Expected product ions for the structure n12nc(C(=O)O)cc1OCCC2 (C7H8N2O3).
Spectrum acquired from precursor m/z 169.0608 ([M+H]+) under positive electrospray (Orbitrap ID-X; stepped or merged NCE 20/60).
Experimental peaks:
large (over 30%): m/z 169.0605 [C7H9N2O3+]
medium (5 to 30%): m/z 67.0287 [C3H3N2+], 68.0127, 93.0444 [C5H5N2+], 95.0236 [C4H3N2O+], 151.0498 [C7H7N2O2+]
